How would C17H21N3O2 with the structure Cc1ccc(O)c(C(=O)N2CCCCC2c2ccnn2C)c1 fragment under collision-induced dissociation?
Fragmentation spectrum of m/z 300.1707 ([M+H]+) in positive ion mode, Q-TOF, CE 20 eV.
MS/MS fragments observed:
83.0613|0.11
84.0816|0.36
135.0446|0.17
149.1079|0.10
166.1345|1.00
218.1181|0.07
300.1716|0.86
CCS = 174.7
